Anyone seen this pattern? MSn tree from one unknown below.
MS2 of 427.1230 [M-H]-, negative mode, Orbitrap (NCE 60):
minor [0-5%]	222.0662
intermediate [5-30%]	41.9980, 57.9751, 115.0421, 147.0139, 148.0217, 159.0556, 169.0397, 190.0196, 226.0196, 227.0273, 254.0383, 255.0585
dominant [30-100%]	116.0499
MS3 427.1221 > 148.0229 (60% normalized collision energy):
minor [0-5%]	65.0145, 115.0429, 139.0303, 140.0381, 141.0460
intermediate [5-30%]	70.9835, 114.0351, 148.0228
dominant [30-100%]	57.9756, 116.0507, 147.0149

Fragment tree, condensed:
C24H19N4O2S- -(C16H13N3O2)-> C8H6NS-
FORMULA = C24H20N4O2S
SMILES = CCN1C(=O)c2cccnc2Sc2cc(CNC(=O)c3cccc4[nH]ccc34)ccc21
NAME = N-[(6-ETHYL-5-OXO-5,6-DIHYDROPYRIDO[2,3-B][1,5]BENZOTHIAZEPIN-9-YL)METHYL]-1H-INDOLE-4-CARBOXAMIDE
